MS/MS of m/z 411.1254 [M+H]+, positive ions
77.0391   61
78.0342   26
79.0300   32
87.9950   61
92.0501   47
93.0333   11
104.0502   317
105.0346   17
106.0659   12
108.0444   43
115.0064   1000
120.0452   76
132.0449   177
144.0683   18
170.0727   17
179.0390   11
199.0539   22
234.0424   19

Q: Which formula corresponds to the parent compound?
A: C18H23ClN4O3S
Q: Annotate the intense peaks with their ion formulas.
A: 132.0449 C8H6NO+, 115.0064 C4H4ClN2+, 104.0502 C7H6N+
Q: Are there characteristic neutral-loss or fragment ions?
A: 77.0391 = phenyl
Q: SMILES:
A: CN(C1CCCCC1)S(=O)(=O)c1ccc(NC(=O)Cn2cc(Cl)cn2)cc1
Q: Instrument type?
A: Bruker timsTOF Pro 2
Q: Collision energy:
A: 60 eV
Q: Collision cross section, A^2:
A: 202.3
